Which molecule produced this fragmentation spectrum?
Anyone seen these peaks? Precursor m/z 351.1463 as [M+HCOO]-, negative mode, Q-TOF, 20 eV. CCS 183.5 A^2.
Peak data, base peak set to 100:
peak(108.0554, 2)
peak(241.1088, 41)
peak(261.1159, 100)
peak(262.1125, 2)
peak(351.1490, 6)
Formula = C15H19FN4O2
Groups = alcohol; urea; benzene ring; pyrazole; aryl fluoride
Smiles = CC(O)C(NC(=O)NCc1cnn(C)c1)c1ccccc1F
